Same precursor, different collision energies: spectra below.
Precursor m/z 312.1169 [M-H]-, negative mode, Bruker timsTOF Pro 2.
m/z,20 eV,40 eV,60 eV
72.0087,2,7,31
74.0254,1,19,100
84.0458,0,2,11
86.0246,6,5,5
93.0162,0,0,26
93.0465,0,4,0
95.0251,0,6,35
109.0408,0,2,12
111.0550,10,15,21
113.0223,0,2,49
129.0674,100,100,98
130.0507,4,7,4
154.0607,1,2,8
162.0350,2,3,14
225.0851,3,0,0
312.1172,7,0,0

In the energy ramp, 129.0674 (C5H9N2O2-) starts as the base peak and 74.0254 (C2H4NO2-) ends as it.
1. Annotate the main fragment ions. 129.0674 C5H9N2O2-, 113.0223 C6H3F2-, 111.0550 C5H7N2O-, 109.0408 C5H5N2O-, 95.0251 C4H3N2O-, 84.0458 C4H6NO-, 74.0254 C2H4NO2-, 72.0087 C2H2NO2-
2. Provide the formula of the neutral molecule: C14H17F2N3O3
3. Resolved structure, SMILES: CC(NC(=O)N1CCOC(C(N)=O)C1)c1cccc(F)c1F
